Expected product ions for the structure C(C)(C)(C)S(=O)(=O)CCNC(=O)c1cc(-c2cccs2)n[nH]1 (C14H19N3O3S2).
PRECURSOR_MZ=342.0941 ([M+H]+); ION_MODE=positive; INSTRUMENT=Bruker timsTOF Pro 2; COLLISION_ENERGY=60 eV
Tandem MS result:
dominant, >30%: 121.0110 / 177.0122 [C8H5N2OS+] | intermediate, 5-30%: 77.0388 / 97.0109 / 122.0065 / 179.0091 | minor, <5%: 149.0172 [C7H5N2S+] / 163.0331 / 164.0408 / 176.0289 [C8H6N3S+]
